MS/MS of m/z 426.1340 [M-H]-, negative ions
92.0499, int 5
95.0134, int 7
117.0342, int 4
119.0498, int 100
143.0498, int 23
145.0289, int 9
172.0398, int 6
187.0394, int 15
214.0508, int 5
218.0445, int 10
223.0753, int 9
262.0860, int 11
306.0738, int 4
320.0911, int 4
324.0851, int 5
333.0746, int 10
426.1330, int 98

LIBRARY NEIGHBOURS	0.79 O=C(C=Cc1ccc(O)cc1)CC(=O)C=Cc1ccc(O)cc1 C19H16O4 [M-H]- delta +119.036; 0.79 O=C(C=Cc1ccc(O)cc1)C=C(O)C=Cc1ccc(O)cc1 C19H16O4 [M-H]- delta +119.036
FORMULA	C26H21NO5
FRAGMENTS	187.0394 C11H7O3-, 143.0498 C10H7O-, 119.0498 C8H7O-
CLASS	Linear diarylheptanoids
SMILES	O=C(C=Cc1ccc(O)cc1)C(C(=O)C=Cc1ccc(O)cc1)C(=O)Nc1ccccc1
NAME	CMC2.24
INSTRUMENT	Orbitrap ID-X
COLLISION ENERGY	stepped or merged NCE 20/45/60
